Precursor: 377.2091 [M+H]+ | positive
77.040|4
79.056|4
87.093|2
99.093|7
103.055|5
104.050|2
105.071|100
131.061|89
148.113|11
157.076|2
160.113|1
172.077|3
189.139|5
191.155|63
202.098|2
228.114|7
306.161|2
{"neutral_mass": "376.2012", "formula": "C21H24N6O", "precursor_ion": "C21H25N6O+", "fragments": "191.155 C12H19N2+, 148.113 C10H14N+, 105.071 C8H9+", "smiles": "O=C(Cc1ccc(-n2cnnn2)cc1)N1CCN(CCc2ccccc2)CC1", "name": "1-[4-(2-phenylethyl)piperazin-1-yl]-2-[4-(1H-1,2,3,4-tetrazol-1-yl)phenyl]ethan-1-one", "instrument": "Bruker timsTOF Pro 2", "collision_energy": "40 eV", "ccs": "192.9"}
